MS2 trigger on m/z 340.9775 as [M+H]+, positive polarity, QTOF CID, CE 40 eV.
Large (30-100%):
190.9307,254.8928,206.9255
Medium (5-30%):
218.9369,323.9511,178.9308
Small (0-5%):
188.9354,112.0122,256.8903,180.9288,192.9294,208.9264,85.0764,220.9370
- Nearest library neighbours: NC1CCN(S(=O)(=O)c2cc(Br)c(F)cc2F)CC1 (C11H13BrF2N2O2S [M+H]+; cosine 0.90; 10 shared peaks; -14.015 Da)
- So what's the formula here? C10H11BrF2N2O2S
- SMILES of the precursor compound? C1CC(N)CN1S(=O)(=O)c1cc(Br)c(F)cc1F
